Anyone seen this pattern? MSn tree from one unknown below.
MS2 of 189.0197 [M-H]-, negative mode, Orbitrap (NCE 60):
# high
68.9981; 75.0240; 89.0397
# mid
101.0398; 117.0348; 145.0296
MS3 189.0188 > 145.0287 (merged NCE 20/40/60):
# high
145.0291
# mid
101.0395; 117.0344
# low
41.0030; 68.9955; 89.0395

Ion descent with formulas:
C10H5O4- -(CO2)-> C9H5O2-
1. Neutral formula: C10H6O4
2. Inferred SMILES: o1ccc(=O)c2ccc(C(=O)O)cc12
